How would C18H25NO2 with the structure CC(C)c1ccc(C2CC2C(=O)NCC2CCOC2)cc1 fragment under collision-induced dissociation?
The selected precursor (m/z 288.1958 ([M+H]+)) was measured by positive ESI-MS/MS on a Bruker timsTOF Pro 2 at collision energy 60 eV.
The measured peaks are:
**dominant, above 30% of base peak** 115.0544 [C9H7+], 117.0700 [C9H9+], 127.0545 [C10H7+]
**intermediate, 5-30%** 91.0542 [C7H7+], 145.0651 [C10H9O+]
**minor, below 5%** 77.0385 [C6H5+], 126.0465 [C10H6+], 144.0570 [C10H8O+]
